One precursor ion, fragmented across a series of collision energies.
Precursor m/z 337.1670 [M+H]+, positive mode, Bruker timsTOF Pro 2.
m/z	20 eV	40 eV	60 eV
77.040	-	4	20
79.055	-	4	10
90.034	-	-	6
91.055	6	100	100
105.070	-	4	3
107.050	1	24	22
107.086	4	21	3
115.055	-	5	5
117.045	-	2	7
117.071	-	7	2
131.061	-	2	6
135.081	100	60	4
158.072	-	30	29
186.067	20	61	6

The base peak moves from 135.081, C9H11O+, at the lowest energy to 91.055, C7H7+, at the highest.
Determine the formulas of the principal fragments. 186.067 C10H8N3O+, 158.072 C9H8N3+, 135.081 C9H11O+, 107.086 C8H11+, 107.050 C7H7O+, 91.055 C7H7+, 77.040 C6H5+. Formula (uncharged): C19H20N4O2. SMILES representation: CCOc1ccccc1CNC(=O)c1ccc(-c2ncn(C)n2)cc1.
